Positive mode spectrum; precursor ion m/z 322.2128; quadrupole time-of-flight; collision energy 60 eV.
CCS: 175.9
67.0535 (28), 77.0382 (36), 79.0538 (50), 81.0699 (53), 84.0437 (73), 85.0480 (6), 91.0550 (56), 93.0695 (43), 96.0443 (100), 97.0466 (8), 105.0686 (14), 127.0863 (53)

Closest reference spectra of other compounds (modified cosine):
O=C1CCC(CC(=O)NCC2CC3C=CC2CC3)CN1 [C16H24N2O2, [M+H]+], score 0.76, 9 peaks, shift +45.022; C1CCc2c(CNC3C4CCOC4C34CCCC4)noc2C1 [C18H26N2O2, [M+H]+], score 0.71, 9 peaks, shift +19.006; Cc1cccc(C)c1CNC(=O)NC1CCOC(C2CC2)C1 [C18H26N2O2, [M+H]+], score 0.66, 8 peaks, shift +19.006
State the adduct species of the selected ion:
[M+H]+
What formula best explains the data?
C17H27N3O3
Exercise: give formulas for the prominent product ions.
127.0863 C6H11N2O+, 96.0443 C5H6NO+, 91.0550 C7H7+, 84.0437 C4H6NO+, 81.0699 C6H9+
Give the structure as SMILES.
Cc1cc(CN(C)C(=O)NC2CCOC3(CCCCC3)C2)no1
